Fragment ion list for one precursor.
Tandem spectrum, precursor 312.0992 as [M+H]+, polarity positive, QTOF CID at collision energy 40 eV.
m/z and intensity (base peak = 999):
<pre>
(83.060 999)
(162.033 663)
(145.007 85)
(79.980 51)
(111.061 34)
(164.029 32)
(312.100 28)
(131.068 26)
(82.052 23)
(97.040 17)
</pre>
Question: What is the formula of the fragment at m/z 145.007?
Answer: C4H5N2O2S+
Question: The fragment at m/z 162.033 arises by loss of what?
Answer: C7H9F3
Question: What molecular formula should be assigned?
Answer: C11H16F3N3O2S
Question: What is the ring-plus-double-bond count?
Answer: 4
Question: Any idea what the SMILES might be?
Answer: C1C(NS(=O)(=O)c2ccnn2C)CCCC1C(F)(F)F
